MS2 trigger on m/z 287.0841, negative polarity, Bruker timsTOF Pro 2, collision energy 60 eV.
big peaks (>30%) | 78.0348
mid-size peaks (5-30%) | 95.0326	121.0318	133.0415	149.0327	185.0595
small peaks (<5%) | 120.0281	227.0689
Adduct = [M-H]-
Formula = C15H13FN2O3
Smiles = CC(NC(=O)c1ccnc(C(=O)O)c1)c1ccc(F)cc1
